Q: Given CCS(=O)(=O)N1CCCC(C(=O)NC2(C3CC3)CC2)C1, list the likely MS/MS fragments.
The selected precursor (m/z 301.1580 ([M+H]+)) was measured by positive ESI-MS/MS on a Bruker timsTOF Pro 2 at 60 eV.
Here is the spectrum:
68.0493 / 6 C4H6N+; 70.0657 / 3 C4H8N+; 79.0541 / 17 C6H7+; 81.0699 / 21 C6H9+; 82.0653 / 14 C5H8N+; 83.0730 / 9 C5H9N+; 84.0808 / 100 C5H10N+; 98.0968 / 42 C6H12N+; 112.1126 / 3 C7H14N+; 122.0270 / 3 C3H8NO2S+
